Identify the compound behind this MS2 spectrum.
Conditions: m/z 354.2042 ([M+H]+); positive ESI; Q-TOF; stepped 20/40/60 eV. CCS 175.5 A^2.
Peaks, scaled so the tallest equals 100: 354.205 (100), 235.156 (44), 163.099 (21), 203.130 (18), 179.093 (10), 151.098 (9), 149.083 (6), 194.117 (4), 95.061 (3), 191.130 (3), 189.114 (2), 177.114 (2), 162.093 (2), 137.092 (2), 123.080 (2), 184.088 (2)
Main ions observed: 235.156 C12H19N4O+, 203.130 C11H15N4+, 179.093 C8H11N4O+, 163.099 C8H11N4+, 151.098 C7H11N4+. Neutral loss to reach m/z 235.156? C6H5N3. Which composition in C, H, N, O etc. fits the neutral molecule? C18H23N7O. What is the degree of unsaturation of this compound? 11. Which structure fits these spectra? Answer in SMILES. COC1CC(CNc2ccc(C#N)nc2)N(c2cc(N(C)C)ncn2)C1. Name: 5-({[(2R,4R)-1-[6-(dimethylamino)pyrimidin-4-yl]-4-methoxypyrrolidin-2-yl]methyl}amino)pyridine-2-carbonitrile.
